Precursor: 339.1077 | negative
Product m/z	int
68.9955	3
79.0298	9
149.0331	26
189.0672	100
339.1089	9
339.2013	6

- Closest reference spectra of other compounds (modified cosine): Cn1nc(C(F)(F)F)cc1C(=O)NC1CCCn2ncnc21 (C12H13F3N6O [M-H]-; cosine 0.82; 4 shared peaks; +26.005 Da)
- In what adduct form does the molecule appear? [M-H]-
- What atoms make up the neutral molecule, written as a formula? C15H15F3N4O2
- Structure, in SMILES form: CCC(=O)Nc1ccc(NC(=O)c2cc(C(F)(F)F)nn2C)cc1
- Instrument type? Orbitrap ID-X
- Energy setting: NCE 30%
